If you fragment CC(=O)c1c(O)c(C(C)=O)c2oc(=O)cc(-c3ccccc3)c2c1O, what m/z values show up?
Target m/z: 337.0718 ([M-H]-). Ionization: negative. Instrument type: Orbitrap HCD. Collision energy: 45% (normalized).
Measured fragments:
83.0130, 0.31
165.0698, 0.05
205.0643, 0.06
207.0799, 0.17
209.0592, 0.49 C14H9O2-
211.0386, 0.11 C13H7O3-
221.0590, 0.13
233.0591, 0.11 C16H9O2-
235.0384, 0.08 C15H7O3-
249.0538, 0.14 C16H9O3-
251.0695, 0.32 C16H11O3-
253.0488, 0.49 C15H9O4-
277.0486, 0.55 C17H9O4-
279.0279, 0.60 C16H7O5-
295.0591, 1.00 C17H11O5-
319.0590, 0.28 C19H11O5-
321.0383, 0.86 C18H9O6-
337.0696, 0.71 C19H13O6-
